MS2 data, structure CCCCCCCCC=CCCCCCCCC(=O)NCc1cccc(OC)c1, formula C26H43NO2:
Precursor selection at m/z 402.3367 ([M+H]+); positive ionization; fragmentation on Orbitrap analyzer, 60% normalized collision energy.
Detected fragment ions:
S (>30%): 121.0643 | M (5-30%): 91.0538 | W (<5%): 95.0488
